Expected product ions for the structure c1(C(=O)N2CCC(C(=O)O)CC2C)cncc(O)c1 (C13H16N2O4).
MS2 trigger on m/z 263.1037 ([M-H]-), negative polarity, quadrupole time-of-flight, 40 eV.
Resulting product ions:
Intense, above 30% of base peak: 93.022, 94.030, 219.113
Moderate, 5-30%: 149.035, 162.057, 163.051, 174.055, 177.067, 203.083, 217.099
Faint, below 5%: 120.047, 147.032, 148.040, 191.118
CCS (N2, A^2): 163.6
